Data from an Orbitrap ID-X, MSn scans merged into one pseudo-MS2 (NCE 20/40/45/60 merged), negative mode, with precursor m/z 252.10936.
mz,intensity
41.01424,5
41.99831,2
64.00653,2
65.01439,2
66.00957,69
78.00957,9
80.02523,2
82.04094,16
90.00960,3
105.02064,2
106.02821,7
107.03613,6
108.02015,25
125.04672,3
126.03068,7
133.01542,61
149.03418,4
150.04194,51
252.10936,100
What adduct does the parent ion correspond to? [M-H]-. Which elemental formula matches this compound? C10H15N5O3. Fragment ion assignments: 150.04194 C5H4N5O-; 133.01542 C5HN4O-; 106.02821 C4H2N4-. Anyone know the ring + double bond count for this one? 6. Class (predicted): Organoheterocyclic compounds / Imidazopyrimidines. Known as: Omaciclovir. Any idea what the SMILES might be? Nc1nc(=O)c2ncn(CC(CO)CCO)c2[nH]1.
